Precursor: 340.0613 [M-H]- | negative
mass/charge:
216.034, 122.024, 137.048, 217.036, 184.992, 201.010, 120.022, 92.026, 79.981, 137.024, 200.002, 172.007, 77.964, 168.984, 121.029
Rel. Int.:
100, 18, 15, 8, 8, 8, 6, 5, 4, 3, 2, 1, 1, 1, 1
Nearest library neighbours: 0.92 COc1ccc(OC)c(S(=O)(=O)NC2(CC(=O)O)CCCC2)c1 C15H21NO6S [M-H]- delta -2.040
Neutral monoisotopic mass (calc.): 341.0682
Formula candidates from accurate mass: C13H15N3O6S (+1.2 ppm), C16H20ClNOS2 (+3.2 ppm), C13H12FN3O7 (+7.8 ppm), C13H16ClN5O2S (-8.1 ppm), C9H17ClN5O5P (+8.8 ppm); 98 CHNOPSFCl formulas within 10 ppm
What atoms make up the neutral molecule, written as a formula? C13H15N3O6S
Proposed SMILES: COc1ccc(OC)c(S(=O)(=O)Nc2cc(C(=O)O)n(C)n2)c1
Can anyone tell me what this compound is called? 3-(2,5-dimethoxybenzenesulfonamido)-1-methyl-1H-pyrazole-5-carboxylic acid
MS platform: Bruker timsTOF Pro 2
Collision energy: 40 eV
CCS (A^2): 267.1
